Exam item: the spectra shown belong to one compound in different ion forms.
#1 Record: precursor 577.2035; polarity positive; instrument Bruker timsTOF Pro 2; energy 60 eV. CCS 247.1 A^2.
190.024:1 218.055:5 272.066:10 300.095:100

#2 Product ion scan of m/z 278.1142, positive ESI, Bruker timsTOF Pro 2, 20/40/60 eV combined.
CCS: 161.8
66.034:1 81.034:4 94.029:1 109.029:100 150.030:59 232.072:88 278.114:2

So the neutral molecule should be 277.1071 from 577.2035 as [2M+Na]+, 277.1069 from 278.1142 as [M+H]+.
Q: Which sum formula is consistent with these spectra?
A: C13H15N3O4
Q: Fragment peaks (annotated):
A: from the [2M+Na]+ precursor, 300.095 C13H15N3NaO4+; 218.055 C10H8N3O3+
Q: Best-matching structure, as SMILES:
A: O=C(OCC)c1cn(C)nc1NC(=O)c1occc1C
